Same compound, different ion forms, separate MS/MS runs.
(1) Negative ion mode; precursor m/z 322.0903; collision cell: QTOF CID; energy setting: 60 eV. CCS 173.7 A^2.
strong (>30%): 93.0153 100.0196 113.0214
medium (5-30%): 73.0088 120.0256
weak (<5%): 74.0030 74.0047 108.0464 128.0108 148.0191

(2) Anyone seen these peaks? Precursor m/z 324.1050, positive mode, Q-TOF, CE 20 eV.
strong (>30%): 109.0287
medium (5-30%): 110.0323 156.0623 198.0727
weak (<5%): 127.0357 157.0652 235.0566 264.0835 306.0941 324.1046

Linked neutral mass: 323.0976 from 322.0903 as [M-H]-; 323.0977 from 324.1050 as [M+H]+
Formula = C16H15F2NO4
Fragments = from the [M+H]+ precursor, 306.0941 C16H14F2NO3+; 198.0727 C10H10F2NO+; 156.0623 C8H8F2N+; 109.0287 C6H5O2+
Smiles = Cc1occc1C(=O)N(CCC(=O)O)Cc1cccc(F)c1F
Name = 3-{N-[(2,3-difluorophenyl)methyl]-1-(2-methylfuran-3-yl)formamido}propanoic acid
